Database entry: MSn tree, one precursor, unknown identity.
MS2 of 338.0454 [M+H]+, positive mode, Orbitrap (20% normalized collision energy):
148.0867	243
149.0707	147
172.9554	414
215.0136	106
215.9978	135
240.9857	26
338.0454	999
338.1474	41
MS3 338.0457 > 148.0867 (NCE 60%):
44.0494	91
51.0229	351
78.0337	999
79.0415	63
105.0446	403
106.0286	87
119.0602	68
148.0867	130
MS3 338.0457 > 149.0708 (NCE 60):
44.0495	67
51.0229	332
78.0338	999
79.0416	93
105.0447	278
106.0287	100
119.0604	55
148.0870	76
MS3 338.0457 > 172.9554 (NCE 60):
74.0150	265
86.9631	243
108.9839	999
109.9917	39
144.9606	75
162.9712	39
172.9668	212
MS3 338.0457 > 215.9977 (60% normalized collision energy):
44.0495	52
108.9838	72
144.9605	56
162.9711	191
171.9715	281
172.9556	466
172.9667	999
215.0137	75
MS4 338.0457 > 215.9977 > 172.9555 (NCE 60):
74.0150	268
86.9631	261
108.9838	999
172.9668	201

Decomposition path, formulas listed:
C15H14Cl2N3O2+ -(C7H4Cl2O2)-> C8H10N3+
C15H14Cl2N3O2+ -(C7H5Cl2NO)-> C8H9N2O+
C15H14Cl2N3O2+ -(C8H11N3O)-> C7H3Cl2O+
C15H14Cl2N3O2+ -(C6H6N2O)-> C9H8Cl2NO+ -(C2H5N)-> C7H3Cl2O+
Q: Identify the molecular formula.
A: C15H13Cl2N3O2
Q: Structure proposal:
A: O=C(NCCNC(=O)c1ccc(Cl)c(Cl)c1)c1ccncc1
Q: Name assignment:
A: N-{2-[(3,4-dichlorobenzoyl)amino]ethyl}isonicotinamide
